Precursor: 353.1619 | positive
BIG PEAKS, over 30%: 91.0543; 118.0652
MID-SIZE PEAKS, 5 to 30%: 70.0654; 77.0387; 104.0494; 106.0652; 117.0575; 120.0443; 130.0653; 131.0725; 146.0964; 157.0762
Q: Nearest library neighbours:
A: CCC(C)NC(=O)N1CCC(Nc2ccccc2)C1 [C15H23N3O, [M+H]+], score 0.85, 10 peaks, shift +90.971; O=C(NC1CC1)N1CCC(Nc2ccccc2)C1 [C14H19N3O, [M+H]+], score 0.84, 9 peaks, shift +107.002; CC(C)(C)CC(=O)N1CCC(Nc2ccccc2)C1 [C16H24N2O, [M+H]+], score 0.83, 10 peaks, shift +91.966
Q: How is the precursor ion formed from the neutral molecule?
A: [M+H]+
Q: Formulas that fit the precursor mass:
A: C18H28Cl2F2 (+2.9 ppm), C19H20N4O3 (+3.1 ppm), C13H22F2N4O5 (-3.4 ppm); 56 CHNOPSFCl formulas within 10 ppm
Q: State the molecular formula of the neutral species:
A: C19H20N4O3
Q: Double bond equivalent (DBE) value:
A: 12
Q: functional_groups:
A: amide, aniline nitrogen, benzene ring, pyrrolidine, furan
Q: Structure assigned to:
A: 3-[3-(furan-2-yl)-1,2,4-oxadiazol-5-yl]-1-[3-(phenylamino)pyrrolidin-1-yl]propan-1-one
Q: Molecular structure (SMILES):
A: O=C(CCc1nc(-c2ccco2)no1)N1CCC(Nc2ccccc2)C1
Q: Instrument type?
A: Bruker timsTOF Pro 2
Q: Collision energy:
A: 60 eV
Q: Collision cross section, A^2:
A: 175.1
